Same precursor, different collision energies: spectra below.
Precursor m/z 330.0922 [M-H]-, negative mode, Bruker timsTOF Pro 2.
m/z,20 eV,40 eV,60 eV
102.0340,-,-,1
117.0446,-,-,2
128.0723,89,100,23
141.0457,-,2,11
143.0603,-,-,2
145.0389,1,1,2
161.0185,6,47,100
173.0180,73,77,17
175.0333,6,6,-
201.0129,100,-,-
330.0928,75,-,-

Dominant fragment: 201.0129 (C10H5N2OS-) at low energy, 161.0185 (C8H5N2S-) at high energy.
MolecularFormula: C16H17N3O3S. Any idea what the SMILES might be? O=C(O)C1CCN(C(=O)CSc2ncnc3ccccc23)CC1.
